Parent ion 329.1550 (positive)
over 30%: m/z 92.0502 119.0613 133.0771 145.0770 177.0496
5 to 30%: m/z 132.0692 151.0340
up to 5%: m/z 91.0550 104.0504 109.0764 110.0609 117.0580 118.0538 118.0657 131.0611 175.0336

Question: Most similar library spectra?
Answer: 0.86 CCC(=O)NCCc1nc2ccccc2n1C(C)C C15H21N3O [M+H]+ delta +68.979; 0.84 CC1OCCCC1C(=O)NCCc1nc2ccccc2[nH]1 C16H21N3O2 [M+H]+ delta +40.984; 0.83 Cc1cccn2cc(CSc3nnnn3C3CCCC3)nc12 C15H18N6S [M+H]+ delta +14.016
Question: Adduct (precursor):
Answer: [M+H]+
Question: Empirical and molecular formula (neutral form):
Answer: C16H20N6S
Question: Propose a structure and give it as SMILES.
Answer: Cc1cccn2cc(CSc3nnnn3C3CCCCC3)nc12
Question: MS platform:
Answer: Bruker timsTOF Pro 2
Question: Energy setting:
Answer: 60 eV
Question: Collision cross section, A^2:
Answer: 179.4
